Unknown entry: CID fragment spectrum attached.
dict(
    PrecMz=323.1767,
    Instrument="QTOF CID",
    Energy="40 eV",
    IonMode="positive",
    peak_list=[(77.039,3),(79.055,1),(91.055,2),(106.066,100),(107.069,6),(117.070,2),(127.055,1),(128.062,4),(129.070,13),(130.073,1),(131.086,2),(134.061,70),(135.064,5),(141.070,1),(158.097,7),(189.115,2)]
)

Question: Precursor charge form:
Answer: [M+H]+
Question: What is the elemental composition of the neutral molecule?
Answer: C20H22N2O2
Question: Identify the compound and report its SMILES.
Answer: NC(=O)c1ccc(CN2CCOC3(CCc4ccccc43)C2)cc1
